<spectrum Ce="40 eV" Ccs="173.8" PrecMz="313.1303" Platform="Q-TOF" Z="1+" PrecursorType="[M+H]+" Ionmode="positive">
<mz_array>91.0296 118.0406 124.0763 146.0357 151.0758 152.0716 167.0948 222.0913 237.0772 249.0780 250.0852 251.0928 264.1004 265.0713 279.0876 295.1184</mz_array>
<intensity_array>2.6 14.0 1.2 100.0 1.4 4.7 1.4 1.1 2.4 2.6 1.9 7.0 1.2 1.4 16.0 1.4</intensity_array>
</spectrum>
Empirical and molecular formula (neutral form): C16H16N4O3. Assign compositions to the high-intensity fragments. 279.0876 C15H11N4O2+; 251.0928 C14H11N4O+; 152.0716 C8H10NO2+; 146.0357 C7H4N3O+; 118.0406 C6H4N3+. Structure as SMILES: COc1cc(C)c(NC(=O)c2cn3cccnc3n2)cc1OC.
